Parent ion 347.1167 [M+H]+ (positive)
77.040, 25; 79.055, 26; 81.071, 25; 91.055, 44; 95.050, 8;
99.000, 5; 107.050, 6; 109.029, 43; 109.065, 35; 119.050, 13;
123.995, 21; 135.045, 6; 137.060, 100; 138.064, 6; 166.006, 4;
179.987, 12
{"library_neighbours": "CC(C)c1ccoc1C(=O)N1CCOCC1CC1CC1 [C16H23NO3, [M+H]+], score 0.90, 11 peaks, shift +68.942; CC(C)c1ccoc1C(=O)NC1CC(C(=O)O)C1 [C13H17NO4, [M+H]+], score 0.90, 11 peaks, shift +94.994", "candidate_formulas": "C9H21ClFN6O3P (+2.6 ppm), C18H19ClN2O3 (+2.9 ppm), C15H23Cl2F3O (+4.7 ppm), C19H14N4O3 (+8.2 ppm); 91 CHNOPSFCl formulas within 10 ppm", "formula": "C18H19ClN2O3", "smiles": "CC(C)c1ccoc1C(=O)Nc1ccc(Cl)c(C(=O)NC2CC2)c1", "instrument": "Bruker timsTOF Pro 2", "collision_energy": "60 eV", "ccs": "186.7"}
